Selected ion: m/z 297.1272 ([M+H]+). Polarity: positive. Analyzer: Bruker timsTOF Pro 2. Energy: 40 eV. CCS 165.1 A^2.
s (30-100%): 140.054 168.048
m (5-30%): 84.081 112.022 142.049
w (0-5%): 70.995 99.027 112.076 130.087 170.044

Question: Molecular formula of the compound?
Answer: C14H20N2O3S
Question: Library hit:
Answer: 1-[4-(2-methyl-1,3-thiazol-4-yl)butanoyl]piperidine-3-carboxylic acid
Question: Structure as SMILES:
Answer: Cc1nc(CCCC(=O)N2CCCC(C(=O)O)C2)cs1
